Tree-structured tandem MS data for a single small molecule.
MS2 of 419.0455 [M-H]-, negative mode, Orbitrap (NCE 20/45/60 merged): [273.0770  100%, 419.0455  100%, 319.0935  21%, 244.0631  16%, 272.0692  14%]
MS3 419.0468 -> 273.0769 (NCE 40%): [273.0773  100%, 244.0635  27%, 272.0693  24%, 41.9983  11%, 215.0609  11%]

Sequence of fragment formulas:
C22H13Cl2N4O- -(C6H4Cl2)-> C16H9N4O-
Q: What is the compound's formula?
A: C22H14Cl2N4O
Q: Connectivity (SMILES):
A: O=C(Nc1ccc2[nH]nc(-c3ccc4[nH]ccc4c3)c2c1)c1c(Cl)cccc1Cl
Q: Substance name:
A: MD2-TLR4-IN-1
